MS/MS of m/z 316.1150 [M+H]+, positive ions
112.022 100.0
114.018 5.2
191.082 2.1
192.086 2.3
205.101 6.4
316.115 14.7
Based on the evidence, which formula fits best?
C13H21N3O2S2
Determine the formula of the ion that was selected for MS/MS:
C13H22N3O2S2+
Formula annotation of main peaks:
205.101 C8H17N2O2S+; 112.022 C5H6NS+
Proposed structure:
Cc1ncsc1CNC1CCN(S(=O)(=O)C2CC2)CC1
Which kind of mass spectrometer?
Bruker timsTOF Pro 2
CE:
20 eV
Collision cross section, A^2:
169.3
